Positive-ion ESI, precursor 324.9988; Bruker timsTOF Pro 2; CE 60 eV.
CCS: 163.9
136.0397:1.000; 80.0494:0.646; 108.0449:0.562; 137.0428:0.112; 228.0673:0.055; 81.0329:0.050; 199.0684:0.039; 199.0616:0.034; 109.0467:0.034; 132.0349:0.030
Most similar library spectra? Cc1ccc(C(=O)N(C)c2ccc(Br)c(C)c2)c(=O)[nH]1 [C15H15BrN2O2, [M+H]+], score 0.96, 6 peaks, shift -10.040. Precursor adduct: [M+H]+. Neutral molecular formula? C13H10BrFN2O2. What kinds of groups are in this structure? amide; benzene ring; pyridine; aryl fluoride; aryl bromide. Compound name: N-(3-bromo-4-fluorophenyl)-6-methyl-2-oxo-1,2-dihydropyridine-3-carboxamide. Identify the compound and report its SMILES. Cc1ccc(C(=O)Nc2ccc(F)c(Br)c2)c(=O)[nH]1.
